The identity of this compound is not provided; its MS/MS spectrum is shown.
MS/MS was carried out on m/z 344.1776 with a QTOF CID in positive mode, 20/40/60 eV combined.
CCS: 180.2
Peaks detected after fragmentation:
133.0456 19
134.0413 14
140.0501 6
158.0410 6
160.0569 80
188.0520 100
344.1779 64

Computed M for [M+H]+: 344.1776 - 1.0073 = 343.1703
Mass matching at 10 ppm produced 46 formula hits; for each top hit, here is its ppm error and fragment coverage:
C13H30ClN3O3S +2.0 ppm, 89%
C19H22FN3O2 +2.1 ppm, 100%
C11H29N5O3S2 -2.5 ppm, 86%
C12H30N3O4PS +2.5 ppm, 89%
Formula C19H22FN3O2 matches the most product ion signal (+2.1 ppm, 10 rings plus double bonds).
Proposed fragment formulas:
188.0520 C11H7FNO+, loss of C8H16N2O
160.0569 C10H7FN+, loss of C9H16N2O2
158.0410 C10H5FN+, loss of C9H18N2O2
The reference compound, CCCN1CC(CNC(=O)c2cc3ccc(F)cc3nc2C)CC1=O, has the formula C19H22FN3O2.
